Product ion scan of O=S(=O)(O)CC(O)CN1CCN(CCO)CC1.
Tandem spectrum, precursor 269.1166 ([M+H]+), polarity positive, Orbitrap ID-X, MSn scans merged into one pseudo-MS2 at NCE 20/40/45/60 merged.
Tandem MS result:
(42.0339 6%) [C2H4N+], (44.0495 6%) [C2H6N+], (56.0495 9%) [C3H6N+], (70.0651 14%) [C4H8N+], (88.0757 22%) [C4H10NO+], (97.0761 18%) [C5H9N2+], (99.0917 37%) [C5H11N2+], (100.0757 7%) [C5H10NO+], (128.0945 8%) [C6H12N2O+], (171.1495 59%) [C9H19N2O+], (182.0485 25%) [C5H12NO4S+], (269.1175 100%) [C9H21N2O5S+]
